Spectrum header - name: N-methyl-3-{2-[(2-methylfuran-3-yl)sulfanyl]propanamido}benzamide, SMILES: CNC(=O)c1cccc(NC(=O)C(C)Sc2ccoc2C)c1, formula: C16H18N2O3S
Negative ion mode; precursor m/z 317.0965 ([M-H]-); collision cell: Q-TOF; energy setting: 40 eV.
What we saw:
mz,intensity
85.0117,86
92.0507,183
111.9992,28
113.0068,643
118.0298,36
141.0376,28
146.0604,25
149.0723,999
203.0829,113
